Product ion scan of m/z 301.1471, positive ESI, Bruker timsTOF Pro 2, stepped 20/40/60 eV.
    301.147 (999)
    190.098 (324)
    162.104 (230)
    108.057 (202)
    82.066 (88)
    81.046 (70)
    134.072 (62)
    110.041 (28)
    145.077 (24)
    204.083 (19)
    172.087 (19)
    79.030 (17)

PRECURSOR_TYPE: [M+H]+
What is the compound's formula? C16H17FN4O
Exercise: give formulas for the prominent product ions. 190.098 C10H12N3O+; 82.066 C5H8N+
Proposed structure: O=C(Nc1ccccc1F)C1CCN(c2cnccn2)CC1
